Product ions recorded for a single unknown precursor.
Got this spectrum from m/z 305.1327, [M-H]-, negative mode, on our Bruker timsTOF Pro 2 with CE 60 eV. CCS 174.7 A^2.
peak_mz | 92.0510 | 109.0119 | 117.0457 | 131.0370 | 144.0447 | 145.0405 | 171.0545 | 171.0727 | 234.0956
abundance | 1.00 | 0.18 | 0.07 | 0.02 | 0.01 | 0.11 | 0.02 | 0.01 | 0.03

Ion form [M-H]-; neutral M computed as 305.1327 + 1.0073 = 306.1400.
Formula: C16H22N2O2S, -0.7 ppm, RDBE 7 (one of 33 candidates at 10 ppm).
Peak-by-peak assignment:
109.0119 C6H5S-, loss of C10H16N2O2
92.0510 C6H6N-, loss of C10H15NO2S
For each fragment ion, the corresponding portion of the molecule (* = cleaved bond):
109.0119 *Sc1ccccc1*
ID: CC(Sc1ccccc1C(=O)NCCC1(C)CC1)C(N)=O  FORMULA: C16H22N2O2S
